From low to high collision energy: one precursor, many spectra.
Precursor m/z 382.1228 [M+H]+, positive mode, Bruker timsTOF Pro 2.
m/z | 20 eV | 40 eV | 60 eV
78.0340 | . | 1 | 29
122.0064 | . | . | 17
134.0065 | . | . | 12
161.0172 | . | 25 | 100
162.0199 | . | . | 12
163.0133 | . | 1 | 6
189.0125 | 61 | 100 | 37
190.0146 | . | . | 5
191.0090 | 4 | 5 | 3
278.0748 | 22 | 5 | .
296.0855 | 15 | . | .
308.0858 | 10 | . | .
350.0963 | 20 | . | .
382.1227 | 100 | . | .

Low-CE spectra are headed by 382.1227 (C20H20N3O3S+); high-CE spectra are headed by 161.0172 (C8H5N2S+).
FORMULA: C20H19N3O3S
SMILES: COC(=O)CCN(C(=O)c1csc(-c2ccccn2)n1)c1ccccc1C
